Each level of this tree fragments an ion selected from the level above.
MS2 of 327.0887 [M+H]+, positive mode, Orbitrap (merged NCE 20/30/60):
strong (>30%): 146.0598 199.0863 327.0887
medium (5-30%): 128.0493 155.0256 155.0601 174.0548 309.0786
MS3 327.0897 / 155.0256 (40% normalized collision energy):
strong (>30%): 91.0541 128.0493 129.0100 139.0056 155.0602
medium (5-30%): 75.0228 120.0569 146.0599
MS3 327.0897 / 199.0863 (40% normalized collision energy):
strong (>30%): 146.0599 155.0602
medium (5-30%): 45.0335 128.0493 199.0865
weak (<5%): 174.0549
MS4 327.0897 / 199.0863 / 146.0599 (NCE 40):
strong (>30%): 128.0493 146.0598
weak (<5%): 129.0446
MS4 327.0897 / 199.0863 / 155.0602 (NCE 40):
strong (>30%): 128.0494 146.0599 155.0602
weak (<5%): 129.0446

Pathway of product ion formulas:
C18H16ClN2O2+, minus C10H8N2O gives C8H8ClO+
C18H16ClN2O2+, minus C6H5ClO gives C12H11N2O+, minus C3H3N gives C9H8NO+
C18H16ClN2O2+, minus C6H5ClO gives C12H11N2O+, minus C2H4O gives C10H7N2+
1. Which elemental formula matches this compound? C18H15ClN2O2
2. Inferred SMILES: O=C(NCCOc1ccc(Cl)cc1)c1ccc2ccccc2n1
